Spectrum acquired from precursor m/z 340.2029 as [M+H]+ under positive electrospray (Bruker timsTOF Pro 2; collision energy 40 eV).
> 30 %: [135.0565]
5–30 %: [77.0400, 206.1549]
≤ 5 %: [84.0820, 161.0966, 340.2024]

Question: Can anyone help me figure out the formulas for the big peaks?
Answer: 206.1549 C13H20NO+, 135.0565 C7H7N2O+, 77.0400 C6H5+
Question: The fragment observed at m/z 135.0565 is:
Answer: C7H7N2O+
Question: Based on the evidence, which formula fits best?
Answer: C20H25N3O2
Question: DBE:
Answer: 10
Question: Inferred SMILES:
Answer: CCOc1ccccc1C1CCN(C(=O)c2cc(C3CC3)[nH]n2)CC1
